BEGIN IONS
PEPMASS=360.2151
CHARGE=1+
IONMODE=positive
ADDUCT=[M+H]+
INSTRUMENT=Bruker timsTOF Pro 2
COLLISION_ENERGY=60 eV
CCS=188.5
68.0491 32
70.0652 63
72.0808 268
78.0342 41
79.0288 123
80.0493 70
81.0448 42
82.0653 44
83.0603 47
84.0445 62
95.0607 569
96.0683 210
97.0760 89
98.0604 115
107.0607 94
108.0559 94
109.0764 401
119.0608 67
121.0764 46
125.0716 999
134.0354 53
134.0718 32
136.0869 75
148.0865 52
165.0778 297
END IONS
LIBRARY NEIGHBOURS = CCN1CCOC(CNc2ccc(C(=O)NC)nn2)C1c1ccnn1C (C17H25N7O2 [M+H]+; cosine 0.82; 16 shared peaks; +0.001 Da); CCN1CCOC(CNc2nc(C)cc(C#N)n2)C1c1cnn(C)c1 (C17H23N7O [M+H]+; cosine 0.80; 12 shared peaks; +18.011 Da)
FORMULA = C17H25N7O2
RDBE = 9
NAME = 6-({[(2S,3S)-4-ethyl-3-(1-methyl-1H-pyrazol-4-yl)morpholin-2-yl]methyl}amino)-N-methylpyridazine-3-carboxamide
SMILES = CCN1CCOC(CNc2ccc(C(=O)NC)nn2)C1c1cnn(C)c1
